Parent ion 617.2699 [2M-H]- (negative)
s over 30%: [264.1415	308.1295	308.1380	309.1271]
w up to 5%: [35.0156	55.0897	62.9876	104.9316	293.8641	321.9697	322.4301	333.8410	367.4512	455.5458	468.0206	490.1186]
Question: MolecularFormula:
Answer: C16H20FNO4
Question: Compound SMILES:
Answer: COC1(C(=O)Nc2ccc(CC(=O)O)c(F)c2)CCCCC1
Question: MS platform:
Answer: Bruker timsTOF Pro 2
Question: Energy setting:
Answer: 20 eV
Question: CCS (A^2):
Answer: 250.2
